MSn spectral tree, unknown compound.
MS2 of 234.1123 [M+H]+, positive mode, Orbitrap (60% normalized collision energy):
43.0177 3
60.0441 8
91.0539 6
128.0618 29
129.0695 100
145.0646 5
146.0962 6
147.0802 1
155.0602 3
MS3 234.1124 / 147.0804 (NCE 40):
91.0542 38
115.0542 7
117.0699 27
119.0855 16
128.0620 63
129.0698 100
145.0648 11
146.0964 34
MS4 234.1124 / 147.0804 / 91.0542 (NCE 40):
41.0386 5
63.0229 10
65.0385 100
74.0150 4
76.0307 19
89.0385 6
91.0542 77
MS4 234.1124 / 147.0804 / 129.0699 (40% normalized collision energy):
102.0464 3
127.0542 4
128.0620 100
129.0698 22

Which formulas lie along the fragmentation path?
C13H16NO3+, minus C3H5NO2 gives C10H11O+, minus C3H4O gives C7H7+
C13H16NO3+, minus C3H5NO2 gives C10H11O+, minus H2O gives C10H9+
Q: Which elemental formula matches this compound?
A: C13H15NO3
Q: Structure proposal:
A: CC(=O)NC1(C(=O)O)CCCc2ccccc21
